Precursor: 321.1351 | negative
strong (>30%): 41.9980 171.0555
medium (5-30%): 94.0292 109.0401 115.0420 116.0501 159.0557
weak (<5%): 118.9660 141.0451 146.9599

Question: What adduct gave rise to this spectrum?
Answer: [M-H]-
Question: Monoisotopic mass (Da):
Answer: 322.1430
Question: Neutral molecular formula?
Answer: C18H18N4O2
Question: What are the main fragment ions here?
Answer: 171.0555 C10H7N2O-; 159.0557 C9H7N2O-; 116.0501 C8H6N-; 109.0401 C5H5N2O-; 41.9980 CNO-
Question: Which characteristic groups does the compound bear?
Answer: amide; benzene ring; indole
Question: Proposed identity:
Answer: 2-{[1-(1H-indole-6-carbonyl)azetidin-3-yl]methyl}-6-methyl-2,3-dihydropyridazin-3-one
Question: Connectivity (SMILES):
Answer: Cc1ccc(=O)n(CC2CN(C(=O)c3ccc4cc[nH]c4c3)C2)n1
Question: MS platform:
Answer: Orbitrap ID-X
Question: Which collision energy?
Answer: 60% (normalized)
